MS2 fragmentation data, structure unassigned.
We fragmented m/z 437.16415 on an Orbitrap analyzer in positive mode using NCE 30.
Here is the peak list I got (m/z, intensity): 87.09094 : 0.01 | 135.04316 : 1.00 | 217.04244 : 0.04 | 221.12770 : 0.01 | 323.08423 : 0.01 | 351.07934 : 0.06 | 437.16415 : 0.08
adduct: [M+H]+
formula: C23H24N4O3S
smiles: O=C(Cc1csc(Nc2ccccc2)n1)N1CCN(Cc2ccc3c(c2)OCO3)CC1
